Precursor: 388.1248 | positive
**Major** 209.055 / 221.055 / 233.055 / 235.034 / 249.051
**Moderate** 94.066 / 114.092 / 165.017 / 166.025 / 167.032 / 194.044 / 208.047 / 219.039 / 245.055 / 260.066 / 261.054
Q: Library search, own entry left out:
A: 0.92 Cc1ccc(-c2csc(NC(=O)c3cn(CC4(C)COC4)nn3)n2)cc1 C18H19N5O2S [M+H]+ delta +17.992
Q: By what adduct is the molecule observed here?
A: [M+H]+
Q: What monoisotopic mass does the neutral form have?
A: 387.1165
Q: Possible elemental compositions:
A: C12H24Cl2FN7S (+0.1 ppm), C18H18FN5O2S (+2.6 ppm), C15H22ClF4N3S (+4.2 ppm), C12H21Cl2F2N7O (+5.8 ppm); 128 CHNOPSFCl formulas within 10 ppm
Q: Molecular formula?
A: C18H18FN5O2S
Q: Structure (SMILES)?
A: Cc1sc(NC(=O)c2cn(CC3(C)COC3)nn2)nc1-c1ccc(F)cc1
Q: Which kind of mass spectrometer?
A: Bruker timsTOF Pro 2
Q: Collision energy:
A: 40 eV
Q: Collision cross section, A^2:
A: 199.7
